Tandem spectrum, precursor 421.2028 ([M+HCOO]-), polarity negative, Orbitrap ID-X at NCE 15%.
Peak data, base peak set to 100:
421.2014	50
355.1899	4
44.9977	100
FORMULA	C22H29FO4
FRAGMENTS	355.1899 C22H27O4-
SMILES	CC(=O)C1(O)CCC2C3CC(C)C4=CC(=O)C=CC4(C)C3(F)C(O)CC21C
NAME	fluorometholone
